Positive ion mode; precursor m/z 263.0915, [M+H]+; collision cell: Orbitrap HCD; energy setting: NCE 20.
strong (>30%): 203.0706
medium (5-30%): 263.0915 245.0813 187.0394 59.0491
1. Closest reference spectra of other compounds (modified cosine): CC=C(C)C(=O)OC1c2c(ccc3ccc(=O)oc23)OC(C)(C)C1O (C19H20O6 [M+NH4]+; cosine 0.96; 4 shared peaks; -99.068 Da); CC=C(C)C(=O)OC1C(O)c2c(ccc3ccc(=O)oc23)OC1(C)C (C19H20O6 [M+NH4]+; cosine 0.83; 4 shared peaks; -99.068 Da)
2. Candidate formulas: C14H14O5 (+0.4 ppm), C15H18S2 (-2.9 ppm), C9H15ClN4O3 (+3.6 ppm), C7H11F5N4O (-4.1 ppm), C7H17ClF2N4S (+4.5 ppm); 15 CHNOPSFCl formulas within 5 ppm
3. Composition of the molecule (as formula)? C14H14O5
4. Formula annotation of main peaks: 245.0813 C14H13O4+, 203.0706 C12H11O3+, 187.0394 C11H7O3+, 59.0491 C3H7O+
5. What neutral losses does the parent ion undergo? H2O (water) to 245.0813
6. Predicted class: Phenylpropanoids and polyketides > Coumarins and derivatives > Pyranocoumarins
7. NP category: Shikimates and Phenylpropanoids; Coumarins; Pyranocoumarins
8. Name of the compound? Khellactone
9. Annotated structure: CC1(C)Oc2ccc3ccc(=O)oc3c2C(O)C1O
10. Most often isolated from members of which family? Apiaceae
